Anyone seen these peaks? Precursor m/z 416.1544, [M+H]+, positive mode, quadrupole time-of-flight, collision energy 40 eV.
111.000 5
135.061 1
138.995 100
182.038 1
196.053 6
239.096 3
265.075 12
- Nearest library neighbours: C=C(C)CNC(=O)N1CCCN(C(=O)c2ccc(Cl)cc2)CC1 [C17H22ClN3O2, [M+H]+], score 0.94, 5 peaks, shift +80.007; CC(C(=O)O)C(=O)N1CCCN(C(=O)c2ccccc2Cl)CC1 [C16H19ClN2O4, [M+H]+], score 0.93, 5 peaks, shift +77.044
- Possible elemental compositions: C9H22ClF4N9O3 (+0.2 ppm), C19H24ClF2N3O3 (-0.7 ppm), C22H23ClFN3O2 (+2.0 ppm), C22H20F3N3O2 (-8.8 ppm); 147 CHNOPSFCl formulas within 10 ppm
- Elemental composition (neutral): C22H23ClFN3O2
- Major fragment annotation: 265.075 C13H14ClN2O2+
- Which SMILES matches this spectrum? O=C(NC1CC1c1cccc(F)c1)N1CCCN(C(=O)c2ccc(Cl)cc2)CC1
